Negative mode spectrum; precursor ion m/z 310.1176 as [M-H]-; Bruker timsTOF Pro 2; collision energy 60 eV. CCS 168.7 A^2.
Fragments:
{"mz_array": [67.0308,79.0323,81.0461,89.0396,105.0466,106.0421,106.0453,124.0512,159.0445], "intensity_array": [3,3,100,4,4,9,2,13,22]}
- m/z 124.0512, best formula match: C5H6N3O-
- what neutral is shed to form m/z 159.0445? C7H9N3O
- Which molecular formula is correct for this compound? C15H16F3N3O
- Ring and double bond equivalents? 8
- Structure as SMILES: CC(Cc1ccc(C(F)(F)F)cc1)NC(=O)Cc1ncc[nH]1
